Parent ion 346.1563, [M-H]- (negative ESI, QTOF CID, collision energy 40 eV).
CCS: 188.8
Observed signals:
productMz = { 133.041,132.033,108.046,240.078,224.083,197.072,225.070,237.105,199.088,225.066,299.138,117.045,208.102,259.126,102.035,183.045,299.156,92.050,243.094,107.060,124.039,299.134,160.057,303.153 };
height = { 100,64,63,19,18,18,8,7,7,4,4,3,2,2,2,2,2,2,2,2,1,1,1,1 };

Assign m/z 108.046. C6H6NO-
Neutral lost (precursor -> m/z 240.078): C8H10
Predicted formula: C21H21N3O2
Functional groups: amide, aniline nitrogen, benzene ring, pyridine
Deduced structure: Cc1ccccc1CNc1ccccc1NC(=O)c1c[nH]c(=O)cc1C
